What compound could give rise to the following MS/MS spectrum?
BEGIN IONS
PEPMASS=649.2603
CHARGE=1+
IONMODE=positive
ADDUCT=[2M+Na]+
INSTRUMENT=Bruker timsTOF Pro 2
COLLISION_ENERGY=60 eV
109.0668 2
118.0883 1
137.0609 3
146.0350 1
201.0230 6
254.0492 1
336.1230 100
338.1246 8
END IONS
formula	C15H23NO4S
smiles	COc1ccc(OC)c(S(=O)(=O)N(C)C2CCCCC2)c1
name	N-cyclohexyl-2,5-dimethoxy-N-methylbenzene-1-sulfonamide
